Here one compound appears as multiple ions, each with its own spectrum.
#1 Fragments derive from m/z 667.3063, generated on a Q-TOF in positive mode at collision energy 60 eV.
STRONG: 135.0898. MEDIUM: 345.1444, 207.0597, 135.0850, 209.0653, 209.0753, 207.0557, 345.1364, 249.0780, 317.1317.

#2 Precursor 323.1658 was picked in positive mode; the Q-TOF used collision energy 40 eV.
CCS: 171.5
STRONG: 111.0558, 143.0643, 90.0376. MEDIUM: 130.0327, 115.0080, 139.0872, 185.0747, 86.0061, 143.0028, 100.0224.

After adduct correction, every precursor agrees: 322.1585 from 667.3063 as [2M+Na]+, 322.1585 from 323.1658 as [M+H]+.
Q: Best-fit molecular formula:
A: C14H22N6OS
Q: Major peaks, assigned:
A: from the [M+H]+ precursor, 143.0643 C6H11N2S+, 130.0327 C5H8NOS+, 115.0080 C2H3N4S+, 111.0558 C5H7N2O+, 90.0376 C3H8NS+
Q: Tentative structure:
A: CCN(CC(C)C#N)C(=O)CSc1nnnn1C1CCCC1
